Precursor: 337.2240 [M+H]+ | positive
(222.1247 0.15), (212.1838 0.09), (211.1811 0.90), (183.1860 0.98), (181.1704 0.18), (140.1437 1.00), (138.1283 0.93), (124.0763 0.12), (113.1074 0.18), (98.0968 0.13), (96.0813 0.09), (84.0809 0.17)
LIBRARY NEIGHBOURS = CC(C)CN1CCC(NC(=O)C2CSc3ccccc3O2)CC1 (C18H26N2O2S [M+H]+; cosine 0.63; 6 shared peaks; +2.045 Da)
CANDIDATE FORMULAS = C17H28N4O3 (+1.7 ppm), C15H33N2O4P (-3.2 ppm), C10H25FN10O2 (+6.3 ppm), C17H31ClF2N2 (+7.0 ppm); 19 CHNOPSFCl formulas within 10 ppm
FORMULA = C17H28N4O3
GROUPS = amide; lactam; tertiary amine
SMILES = Cc1cc(NC(=O)CN(C)C2CCCN(CC(C)(C)C)C2=O)no1
INSTRUMENT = Bruker timsTOF Pro 2
COLLISION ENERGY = 40 eV
CCS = 184.9
